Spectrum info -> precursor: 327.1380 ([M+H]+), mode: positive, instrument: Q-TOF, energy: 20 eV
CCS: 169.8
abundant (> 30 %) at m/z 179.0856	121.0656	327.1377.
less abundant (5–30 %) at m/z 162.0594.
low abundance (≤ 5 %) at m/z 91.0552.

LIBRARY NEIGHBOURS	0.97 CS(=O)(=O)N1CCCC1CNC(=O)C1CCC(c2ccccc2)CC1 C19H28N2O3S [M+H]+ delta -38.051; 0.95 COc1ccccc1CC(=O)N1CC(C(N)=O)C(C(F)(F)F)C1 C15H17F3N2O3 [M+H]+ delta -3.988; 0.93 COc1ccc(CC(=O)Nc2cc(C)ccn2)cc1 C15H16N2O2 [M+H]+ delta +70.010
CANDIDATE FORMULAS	C14H20FN4O2P (-0.2 ppm), C15H20ClFN4O (-0.7 ppm), C15H22N2O4S (+2.1 ppm), C18H18F4O (+4.1 ppm); 53 CHNOPSFCl formulas within 10 ppm
FORMULA	C15H22N2O4S
FRAGMENTS	162.0594 C6H12NO2S+; 121.0656 C8H9O+; 91.0552 C7H7+
RDBE	6
GROUPS	amide; methoxy; sulfonamide; benzene ring; piperidine
SMILES	COc1ccccc1CC(=O)NC1CCN(S(C)(=O)=O)CC1
